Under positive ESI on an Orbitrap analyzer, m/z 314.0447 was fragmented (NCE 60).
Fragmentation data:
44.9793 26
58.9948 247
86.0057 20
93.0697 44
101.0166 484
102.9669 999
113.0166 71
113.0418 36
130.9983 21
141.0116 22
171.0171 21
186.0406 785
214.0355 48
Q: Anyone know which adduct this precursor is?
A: [M+H]+
Q: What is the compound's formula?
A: C12H15N3OS3
Q: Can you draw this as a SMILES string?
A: CC(C)(C)c1csc(SCC(=O)Nc2nccs2)n1
